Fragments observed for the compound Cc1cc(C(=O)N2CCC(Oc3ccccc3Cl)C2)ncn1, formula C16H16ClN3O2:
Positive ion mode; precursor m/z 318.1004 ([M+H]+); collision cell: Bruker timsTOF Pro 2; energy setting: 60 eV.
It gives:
mz: 66.0347 | h: 430 | annotation: C4H4N+
mz: 68.0504 | h: 45 | annotation: C4H6N+
mz: 93.0455 | h: 999 | annotation: C5H5N2+
mz: 95.0608 | h: 110 | annotation: C5H7N2+
mz: 96.0446 | h: 47 | annotation: C5H6NO+
mz: 99.0011 | h: 30 | annotation: C5H4Cl+
mz: 120.0567 | h: 29
mz: 121.0408 | h: 43
mz: 122.0724 | h: 39
mz: 125.0167 | h: 69 | annotation: C7H6Cl+
mz: 133.0765 | h: 25
mz: 150.0661 | h: 38 | annotation: C7H8N3O+
Collision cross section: 170.1
